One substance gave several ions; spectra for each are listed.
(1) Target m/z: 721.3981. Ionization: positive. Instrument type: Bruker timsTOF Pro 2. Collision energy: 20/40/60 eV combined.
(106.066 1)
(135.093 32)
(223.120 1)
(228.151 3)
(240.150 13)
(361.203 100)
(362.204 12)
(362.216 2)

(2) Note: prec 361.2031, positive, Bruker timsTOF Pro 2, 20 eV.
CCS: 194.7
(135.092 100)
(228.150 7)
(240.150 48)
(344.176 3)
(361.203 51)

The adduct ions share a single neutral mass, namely 360.1954 from 721.3981 as [2M+H]+, 360.1958 from 361.2031 as [M+H]+.
{"formula": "C22H24N4O", "fragments": "from the [2M+H]+ precursor, 361.203 C22H25N4O+; 240.150 C15H18N3+; 135.093 C8H11N2+", "smiles": "O=C(Nc1ccccc1)C(NCc1cc2n(n1)CCCC2)c1ccccc1"}
